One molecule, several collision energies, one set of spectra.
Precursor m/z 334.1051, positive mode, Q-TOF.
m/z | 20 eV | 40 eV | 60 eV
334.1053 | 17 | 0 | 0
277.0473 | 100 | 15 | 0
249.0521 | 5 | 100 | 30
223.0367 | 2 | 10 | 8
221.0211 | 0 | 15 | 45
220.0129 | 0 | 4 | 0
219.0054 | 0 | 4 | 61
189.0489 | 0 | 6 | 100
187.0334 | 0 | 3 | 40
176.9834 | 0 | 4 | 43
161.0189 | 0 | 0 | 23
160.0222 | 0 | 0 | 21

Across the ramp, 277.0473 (C13H13N2OS2+) is the base peak at the low end and 189.0489 (C10H9N2S+) at the high end.
ADDUCT	[M+H]+
FRAGMENTS	277.0473 C13H13N2OS2+; 249.0521 C12H13N2S2+; 223.0367 C10H11N2S2+; 221.0211 C10H9N2S2+; 219.0054 C10H7N2S2+; 189.0489 C10H9N2S+; 187.0334 C10H7N2S+; 160.0222 C9H6NS+
FORMULA	C16H19N3OS2
SMILES	CC(Sc1ncnc2sc3c(c12)CCCC3)C(=O)NC1CC1
